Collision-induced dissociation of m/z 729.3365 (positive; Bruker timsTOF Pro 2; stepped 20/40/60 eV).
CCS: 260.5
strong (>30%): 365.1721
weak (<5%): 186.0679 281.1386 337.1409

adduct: [2M+H]+
neutral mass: 364.1648
formula: C19H20N6O2
fragments: 365.1721 C19H21N6O2+, 337.1409 C17H17N6O2+
rdbe: 13
groups: amide; benzene ring; pyrrolidine
smiles: n1(-c2ccc(CC(=O)N3CCC4CCC43c3nnc(C)o3)cc2)cnnc1
